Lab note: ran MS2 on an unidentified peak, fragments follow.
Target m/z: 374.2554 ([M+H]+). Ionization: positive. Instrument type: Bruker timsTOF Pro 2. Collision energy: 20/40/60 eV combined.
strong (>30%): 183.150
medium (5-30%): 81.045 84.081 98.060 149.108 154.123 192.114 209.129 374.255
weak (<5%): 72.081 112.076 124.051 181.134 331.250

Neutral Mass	373.2478
Precursor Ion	C20H32N5O2+
Formula	C20H31N5O2
Smiles	O=C(NCc1ccn(C2CCCC2)n1)N1CCCC(C(=O)N2CCCC2)C1
